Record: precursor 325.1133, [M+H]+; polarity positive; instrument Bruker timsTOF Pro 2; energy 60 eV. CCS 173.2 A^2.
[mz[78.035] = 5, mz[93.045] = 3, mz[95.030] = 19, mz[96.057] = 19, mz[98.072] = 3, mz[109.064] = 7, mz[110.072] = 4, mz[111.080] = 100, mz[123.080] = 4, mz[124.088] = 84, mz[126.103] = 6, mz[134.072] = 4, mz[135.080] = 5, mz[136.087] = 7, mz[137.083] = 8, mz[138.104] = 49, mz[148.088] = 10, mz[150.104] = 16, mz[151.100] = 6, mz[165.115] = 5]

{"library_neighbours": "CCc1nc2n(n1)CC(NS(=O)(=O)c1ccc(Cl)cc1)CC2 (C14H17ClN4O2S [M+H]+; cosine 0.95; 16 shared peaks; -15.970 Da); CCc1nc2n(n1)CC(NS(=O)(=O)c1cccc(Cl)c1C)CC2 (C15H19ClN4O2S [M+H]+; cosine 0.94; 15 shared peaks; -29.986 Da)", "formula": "C14H17FN4O2S", "fragments": "136.087 C7H10N3+, 126.103 C6H12N3+, 110.072 C5H8N3+, 98.072 C4H8N3+, 95.030 C6H4F+", "groups": "sulfonamide, benzene ring, aryl fluoride", "smiles": "CCc1nc2n(n1)CC(NS(=O)(=O)c1cccc(F)c1)CC2"}
